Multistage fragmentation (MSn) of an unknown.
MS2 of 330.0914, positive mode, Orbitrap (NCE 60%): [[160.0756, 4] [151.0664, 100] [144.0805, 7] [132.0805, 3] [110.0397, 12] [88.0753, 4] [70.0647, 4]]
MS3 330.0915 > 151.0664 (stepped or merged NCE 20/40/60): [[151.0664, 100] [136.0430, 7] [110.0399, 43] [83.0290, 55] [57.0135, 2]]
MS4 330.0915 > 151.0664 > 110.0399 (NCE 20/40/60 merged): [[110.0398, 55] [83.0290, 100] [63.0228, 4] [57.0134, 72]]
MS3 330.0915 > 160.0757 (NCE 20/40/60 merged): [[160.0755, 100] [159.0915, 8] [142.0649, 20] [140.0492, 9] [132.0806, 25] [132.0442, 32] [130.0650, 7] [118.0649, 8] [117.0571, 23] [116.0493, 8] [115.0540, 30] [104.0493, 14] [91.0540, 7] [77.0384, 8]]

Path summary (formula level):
C13H17FN3O4S+ -(C5H9NO4S)-> C8H8FN2+ -(C2H3N)-> C6H5FN+
Q: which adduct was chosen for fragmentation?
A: [M+H]+
Q: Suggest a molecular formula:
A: C13H16FN3O4S
Q: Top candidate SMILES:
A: CN1c2ccc(F)cc2N(CC(=O)N2CCOCC2)S1(=O)=O
